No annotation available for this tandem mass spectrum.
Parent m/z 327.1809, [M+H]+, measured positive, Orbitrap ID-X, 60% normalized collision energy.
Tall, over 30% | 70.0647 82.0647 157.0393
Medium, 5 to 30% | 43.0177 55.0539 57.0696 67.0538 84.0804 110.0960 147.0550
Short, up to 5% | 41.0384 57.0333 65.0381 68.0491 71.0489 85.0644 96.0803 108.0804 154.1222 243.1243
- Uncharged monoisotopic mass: 326.1743
- Write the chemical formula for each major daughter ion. 157.0393 C9H5N2O+, 82.0647 C5H8N+, 70.0647 C4H8N+, 67.0538 C5H7+, 55.0539 C4H7+
- Neutral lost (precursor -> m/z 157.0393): C9H18N2O
- Neutral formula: C18H22N4O2
- How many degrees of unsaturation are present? 10
- Detected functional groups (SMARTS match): amide, tertiary amine, benzene ring, pyrrolidine
- Deduced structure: c12ccc(C(=O)NC3CCN(C4CCOCC4)C3)cc1nccn2
- Name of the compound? N-[1-(Oxan-4-yl)pyrrolidin-3-yl]quinoxaline-6-carboxamide
